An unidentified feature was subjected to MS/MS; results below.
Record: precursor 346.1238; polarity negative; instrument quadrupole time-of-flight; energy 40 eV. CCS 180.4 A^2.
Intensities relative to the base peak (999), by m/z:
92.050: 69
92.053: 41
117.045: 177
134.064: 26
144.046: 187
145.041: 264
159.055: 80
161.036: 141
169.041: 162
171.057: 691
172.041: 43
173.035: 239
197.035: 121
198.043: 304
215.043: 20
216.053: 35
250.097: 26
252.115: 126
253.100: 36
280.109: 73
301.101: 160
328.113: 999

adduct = [M-H]-
precursor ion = C17H20N3O3S-
fragments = 328.113 C17H18N3O2S-; 198.043 C11H6N2O2-; 171.057 C10H7N2O-
formula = C17H21N3O3S
rdbe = 9
groups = amide; lactam; thioether; benzene ring; piperidine
smiles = N1(C(=O)CC2NC(=O)c3ccccc3NC2=O)CCC(SC)CC1
